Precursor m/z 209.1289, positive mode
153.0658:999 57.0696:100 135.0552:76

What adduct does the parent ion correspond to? [M+H]+
Neutral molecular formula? C11H16N2O2
Give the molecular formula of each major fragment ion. 153.0658 C7H9N2O2+, 135.0552 C7H7N2O+, 57.0696 C4H9+
Telltale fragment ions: 57.0696 = butyl cation
Calculate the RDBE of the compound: 5
What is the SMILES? CC(C)(C)n1nc(C(=O)O)cc1C1CC1
Which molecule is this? 1-tert-butyl-5-cyclopropyl-1H-pyrazole-3-carboxylic acid
Which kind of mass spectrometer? Orbitrap ID-X
Collision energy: 20% (normalized)
